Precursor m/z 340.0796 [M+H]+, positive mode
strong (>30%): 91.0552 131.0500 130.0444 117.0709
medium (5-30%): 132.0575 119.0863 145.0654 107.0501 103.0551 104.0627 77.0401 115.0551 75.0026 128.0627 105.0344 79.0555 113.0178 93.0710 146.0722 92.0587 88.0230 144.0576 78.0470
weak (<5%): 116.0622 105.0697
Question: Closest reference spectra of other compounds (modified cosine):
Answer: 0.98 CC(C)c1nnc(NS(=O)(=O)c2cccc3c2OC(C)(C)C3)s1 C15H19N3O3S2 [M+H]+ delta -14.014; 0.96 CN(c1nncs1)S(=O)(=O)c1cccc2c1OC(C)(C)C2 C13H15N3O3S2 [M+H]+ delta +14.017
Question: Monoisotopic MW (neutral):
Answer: 339.0711
Question: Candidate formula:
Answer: C14H17N3O3S2
Question: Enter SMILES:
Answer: CCc1nnc(NS(=O)(=O)c2cccc3c2OC(C)(C)C3)s1
Question: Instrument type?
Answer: Bruker timsTOF Pro 2
Question: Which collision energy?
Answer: 60 eV
Question: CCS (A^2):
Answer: 172.8
